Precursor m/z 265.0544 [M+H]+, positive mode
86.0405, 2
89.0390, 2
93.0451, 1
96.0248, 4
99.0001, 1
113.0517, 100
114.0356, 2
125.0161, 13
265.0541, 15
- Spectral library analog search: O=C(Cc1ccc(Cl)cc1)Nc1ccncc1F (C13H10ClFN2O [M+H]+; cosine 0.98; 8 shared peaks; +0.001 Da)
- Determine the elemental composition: C13H10ClFN2O
- Precursor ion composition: C13H11ClFN2O+
- How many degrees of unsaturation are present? 9
- Canonical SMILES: n1ccc(NC(=O)Cc2cccc(Cl)c2)c(F)c1
- MS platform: Bruker timsTOF Pro 2
- Which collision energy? stepped 20/40/60 eV
- Collision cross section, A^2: 160.2
